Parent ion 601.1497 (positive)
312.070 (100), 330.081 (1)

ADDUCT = [2M+Na]+
FORMULA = C12H19NO3S2
FRAGMENTS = 312.070 C12H19NNaO3S2+
INSTRUMENT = Bruker timsTOF Pro 2
COLLISION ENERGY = stepped 20/40/60 eV
CCS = 249.5
